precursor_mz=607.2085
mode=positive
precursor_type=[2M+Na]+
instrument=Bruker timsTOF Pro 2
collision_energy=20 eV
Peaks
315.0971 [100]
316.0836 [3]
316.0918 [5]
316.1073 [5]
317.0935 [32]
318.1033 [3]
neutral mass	292.1091
formula	C14H17ClN4O
precursor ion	C28H34Cl2N8NaO2+
